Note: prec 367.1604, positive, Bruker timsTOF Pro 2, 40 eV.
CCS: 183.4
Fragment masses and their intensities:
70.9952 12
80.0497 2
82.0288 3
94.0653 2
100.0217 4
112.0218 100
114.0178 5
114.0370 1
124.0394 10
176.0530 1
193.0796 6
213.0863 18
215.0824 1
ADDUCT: [M+H]+
FORMULA: C17H23FN4O2S
SMILES: Cc1nc(CN2CC(F)CC2CN(C)C(=O)c2c(C)noc2C)cs1
